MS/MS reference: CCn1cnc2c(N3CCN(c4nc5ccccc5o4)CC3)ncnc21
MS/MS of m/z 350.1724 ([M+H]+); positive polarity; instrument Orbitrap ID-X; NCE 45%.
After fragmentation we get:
161.0707 17
162.0771 11
187.0863 2
188.0929 3
190.1084 100
216.1242 45
217.1196 4
281.1145 3
307.1300 2
350.1718 2
